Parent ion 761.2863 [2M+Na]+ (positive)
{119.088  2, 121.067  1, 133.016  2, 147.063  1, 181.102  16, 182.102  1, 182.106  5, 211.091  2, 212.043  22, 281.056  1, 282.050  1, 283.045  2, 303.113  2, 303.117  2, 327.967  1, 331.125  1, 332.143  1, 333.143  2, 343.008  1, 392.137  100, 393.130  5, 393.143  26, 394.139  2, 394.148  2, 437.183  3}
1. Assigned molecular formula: C23H19N3O2
2. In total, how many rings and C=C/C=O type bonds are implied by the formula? 16
3. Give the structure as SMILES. c1cccc(C(C)(NC(=O)c2n[nH]c(=O)c3ccccc23)c2ccccc2)c1
4. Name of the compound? N-(1,1-diphenylethyl)-4-oxo-3,4-dihydrophthalazine-1-carboxamide
5. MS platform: Bruker timsTOF Pro 2
6. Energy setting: 60 eV
7. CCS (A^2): 266.0
